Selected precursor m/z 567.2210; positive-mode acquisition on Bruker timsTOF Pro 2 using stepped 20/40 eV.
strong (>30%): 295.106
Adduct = [2M+Na]+
Neutral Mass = 272.1161
Formula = C15H16N2O3
Fragments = 295.106 C15H16N2NaO3+
